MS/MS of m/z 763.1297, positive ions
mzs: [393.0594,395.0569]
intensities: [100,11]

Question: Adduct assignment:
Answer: [2M+Na]+
Question: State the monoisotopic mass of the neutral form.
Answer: 370.0696
Question: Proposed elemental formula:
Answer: C17H14ClF3N2O2
Question: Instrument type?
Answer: Bruker timsTOF Pro 2
Question: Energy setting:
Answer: 40 eV
Question: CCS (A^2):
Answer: 251.0
